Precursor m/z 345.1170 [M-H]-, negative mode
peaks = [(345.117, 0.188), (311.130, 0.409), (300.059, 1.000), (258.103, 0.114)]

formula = C20H18N4S
smiles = CCNC(=S)Nc1ccc(-c2nccc3c2[nH]c2ccccc23)cc1
instrument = Orbitrap ID-X
collision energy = NCE 15%
